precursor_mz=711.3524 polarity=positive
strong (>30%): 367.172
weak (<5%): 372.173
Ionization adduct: [2M+Na]+. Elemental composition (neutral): C16H23F3N4O. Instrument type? Bruker timsTOF Pro 2. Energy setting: stepped 20/40/60 eV. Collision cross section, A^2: 262.6.
